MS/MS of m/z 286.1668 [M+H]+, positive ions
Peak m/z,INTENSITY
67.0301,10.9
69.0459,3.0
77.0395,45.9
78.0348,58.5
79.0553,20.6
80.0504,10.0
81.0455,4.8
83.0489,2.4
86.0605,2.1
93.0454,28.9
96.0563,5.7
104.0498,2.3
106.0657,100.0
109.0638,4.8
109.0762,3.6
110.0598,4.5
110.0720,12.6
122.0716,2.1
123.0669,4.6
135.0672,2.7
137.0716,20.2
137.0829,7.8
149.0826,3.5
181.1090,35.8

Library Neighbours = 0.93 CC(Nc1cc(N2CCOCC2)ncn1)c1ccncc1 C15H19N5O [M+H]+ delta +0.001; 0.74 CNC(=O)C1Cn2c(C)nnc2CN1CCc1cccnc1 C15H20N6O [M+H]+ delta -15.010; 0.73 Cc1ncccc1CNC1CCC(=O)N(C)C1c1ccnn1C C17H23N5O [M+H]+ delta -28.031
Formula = C15H19N5O
Precursor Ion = C15H20N5O+
Fragments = 181.1090 C8H13N4O+; 137.0829 C6H9N4+; 110.0720 C5H8N3+; 106.0657 C7H8N+; 96.0563 C4H6N3+; 80.0504 C5H6N+; 78.0348 C5H4N+; 77.0395 C6H5+
Smiles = CC(Nc1cc(N2CCOCC2)ncn1)c1cccnc1
Instrument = Bruker timsTOF Pro 2
Collision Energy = 60 eV
Ccs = 169.9
